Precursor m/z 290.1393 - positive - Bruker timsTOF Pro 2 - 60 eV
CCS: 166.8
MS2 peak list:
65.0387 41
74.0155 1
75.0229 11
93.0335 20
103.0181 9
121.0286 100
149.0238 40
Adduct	[M+H]+
Candidate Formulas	C11H22F3NO2S (-1.1 ppm), C7H21FN5O4P (+1.7 ppm), C16H19NO4 (+2.1 ppm), C14H16FN5O (-6.4 ppm); 22 CHNOPSFCl formulas within 10 ppm
Formula	C16H19NO4
Fragments	149.0238 C8H5O3+; 121.0286 C7H5O2+; 65.0387 C5H5+
Groups	carboxylic acid, amide, benzene ring
Smiles	C(=O)(O)c1cccc(C(=O)N(CC2CCOC2)C2CC2)c1
